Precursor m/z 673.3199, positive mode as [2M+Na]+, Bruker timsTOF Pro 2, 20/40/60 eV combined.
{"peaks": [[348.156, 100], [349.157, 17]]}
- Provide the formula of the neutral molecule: C16H19N7O
